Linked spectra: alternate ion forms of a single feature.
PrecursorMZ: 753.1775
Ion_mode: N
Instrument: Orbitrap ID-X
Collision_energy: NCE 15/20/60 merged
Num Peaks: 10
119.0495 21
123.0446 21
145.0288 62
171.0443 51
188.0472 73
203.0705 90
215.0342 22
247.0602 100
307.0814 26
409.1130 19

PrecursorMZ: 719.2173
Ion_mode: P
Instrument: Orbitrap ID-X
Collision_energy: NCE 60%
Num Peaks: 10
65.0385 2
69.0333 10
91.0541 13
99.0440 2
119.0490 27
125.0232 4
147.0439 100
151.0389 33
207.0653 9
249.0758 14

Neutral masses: 718.2081 from 753.1775 as [M+Cl]-; 718.2100 from 719.2173 as [M+H]+.
- Neutral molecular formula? C34H38O17
- Main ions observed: from the [M+H]+ precursor, 249.0758 C13H13O5+; 151.0389 C8H7O3+; 147.0439 C9H7O2+; 119.0490 C8H7O+; 91.0541 C7H7+
- Predicted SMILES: COc1cc(-c2c(C)cc(OC3OC(CO)C(O)C(O)C3O)cc2OC2OC(CO)C(O)C(O)C2OC(=O)C=Cc2ccc(O)cc2)oc(=O)c1
- Known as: Aloenin B
- Primary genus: Aloe
